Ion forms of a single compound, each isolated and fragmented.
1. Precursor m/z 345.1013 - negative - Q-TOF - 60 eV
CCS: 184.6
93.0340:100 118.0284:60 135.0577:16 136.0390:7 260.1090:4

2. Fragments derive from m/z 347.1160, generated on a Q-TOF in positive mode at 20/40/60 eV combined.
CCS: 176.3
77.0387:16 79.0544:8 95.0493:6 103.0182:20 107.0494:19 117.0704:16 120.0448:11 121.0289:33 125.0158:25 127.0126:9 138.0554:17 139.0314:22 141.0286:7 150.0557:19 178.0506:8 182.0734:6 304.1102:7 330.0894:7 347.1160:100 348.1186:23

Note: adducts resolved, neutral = 346.1086 from 345.1013 as [M-H]-; 346.1087 from 347.1160 as [M+H]+.
formula: C18H19ClN2O3
fragments: from the [M-H]- precursor, 136.0390 C7H6NO2-; 118.0284 C7H4NO-; 93.0340 C6H5O-
smiles: NC(=O)c1ccc(OCC(=O)NCCCc2ccc(Cl)cc2)cc1
